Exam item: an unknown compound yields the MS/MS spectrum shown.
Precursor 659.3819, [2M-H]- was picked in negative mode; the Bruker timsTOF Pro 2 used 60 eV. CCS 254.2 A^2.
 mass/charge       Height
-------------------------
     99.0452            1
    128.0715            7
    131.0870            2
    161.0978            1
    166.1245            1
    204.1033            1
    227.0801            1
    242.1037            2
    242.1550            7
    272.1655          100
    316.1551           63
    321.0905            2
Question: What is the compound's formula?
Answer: C19H26N2O3
Question: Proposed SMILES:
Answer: Cc1cc(C)cc(C(=O)N2CCCC(C(=O)NC3CC(O)C3)C2)c1
